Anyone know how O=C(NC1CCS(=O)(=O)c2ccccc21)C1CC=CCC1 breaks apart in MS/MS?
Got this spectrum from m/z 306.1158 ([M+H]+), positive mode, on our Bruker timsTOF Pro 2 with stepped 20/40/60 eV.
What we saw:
s (> 30 %): m/z 81.070 [C6H9+]
m (5–30 %): m/z 79.054 [C6H7+]; 109.065 [C7H9O+]; 116.062 [C9H8+]; 126.092 [C7H12NO+]; 181.032 [C9H9O2S+]; 198.059 [C9H12NO2S+]; 306.116 [C16H20NO3S+]
Ion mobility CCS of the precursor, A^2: 168.3
